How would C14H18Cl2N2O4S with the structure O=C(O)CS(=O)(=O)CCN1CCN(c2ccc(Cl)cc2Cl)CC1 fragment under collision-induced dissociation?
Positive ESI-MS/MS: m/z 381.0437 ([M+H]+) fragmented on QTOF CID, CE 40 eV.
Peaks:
mz = 84.081 150.059 153.034 166.031 171.972 188.004 194.049 195.069 200.004 228.022 230.038 243.045 257.061 363.034 381.044
Rel. Int. = 0.07 0.07 0.15 0.14 0.15 0.60 0.08 0.14 0.54 0.40 0.09 1.00 0.08 0.08 0.09
Collision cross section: 186.4
